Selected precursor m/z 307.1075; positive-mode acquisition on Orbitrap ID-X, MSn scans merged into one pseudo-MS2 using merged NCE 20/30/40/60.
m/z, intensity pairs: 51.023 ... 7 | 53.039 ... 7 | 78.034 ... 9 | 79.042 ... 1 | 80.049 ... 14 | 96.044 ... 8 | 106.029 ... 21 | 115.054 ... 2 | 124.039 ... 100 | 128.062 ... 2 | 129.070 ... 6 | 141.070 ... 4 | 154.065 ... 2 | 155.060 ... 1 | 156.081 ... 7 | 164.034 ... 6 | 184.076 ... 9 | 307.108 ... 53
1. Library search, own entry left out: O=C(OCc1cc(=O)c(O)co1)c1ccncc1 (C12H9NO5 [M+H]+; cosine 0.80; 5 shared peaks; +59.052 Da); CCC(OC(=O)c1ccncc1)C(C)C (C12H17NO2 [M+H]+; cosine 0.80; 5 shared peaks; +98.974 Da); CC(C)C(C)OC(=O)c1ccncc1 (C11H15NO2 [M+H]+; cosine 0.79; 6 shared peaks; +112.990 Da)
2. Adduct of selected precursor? [M+H]+
3. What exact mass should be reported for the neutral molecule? 306.1004
4. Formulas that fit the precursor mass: C18H14N2O3 (-0.7 ppm), C11H20ClN4O2P (-3.3 ppm), C13H23ClN2S2 (+3.6 ppm); 25 CHNOPSFCl formulas within 5 ppm
5. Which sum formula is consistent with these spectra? C18H14N2O3
6. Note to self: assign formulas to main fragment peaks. 184.076 C12H10NO+; 124.039 C6H6NO2+; 106.029 C6H4NO+; 80.049 C5H6N+; 78.034 C5H4N+
7. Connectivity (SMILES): O=C(COC(=O)c1cccnc1)Nc1ccc2ccccc2c1
